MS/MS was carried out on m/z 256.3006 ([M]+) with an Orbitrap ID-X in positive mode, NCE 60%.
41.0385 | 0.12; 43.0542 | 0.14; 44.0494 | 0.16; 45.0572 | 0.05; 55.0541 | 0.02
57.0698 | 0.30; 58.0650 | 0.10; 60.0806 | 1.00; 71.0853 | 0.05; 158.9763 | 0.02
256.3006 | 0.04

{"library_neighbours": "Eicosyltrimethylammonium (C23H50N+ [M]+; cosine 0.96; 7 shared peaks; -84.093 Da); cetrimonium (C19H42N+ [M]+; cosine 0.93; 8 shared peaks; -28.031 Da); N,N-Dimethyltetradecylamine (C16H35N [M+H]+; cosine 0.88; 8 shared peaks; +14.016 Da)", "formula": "C17H38N+", "fragments": "71.0853 C5H11+, 60.0806 C3H10N+, 58.0650 C3H8N+, 57.0698 C4H9+, 45.0572 C2H7N+, 44.0494 C2H6N+, 43.0542 C3H7+, 41.0385 C3H5+", "diagnostic_ions": "60.0806 = protonated trimethylamine, 58.0650 = dimethyliminium, 57.0698 = butyl cation", "groups": "quaternary ammonium; long alkyl chain", "smiles": "CCCCCCCCCCCCCC[N+](C)(C)C", "name": "Trimethyltetradecylammonium"}
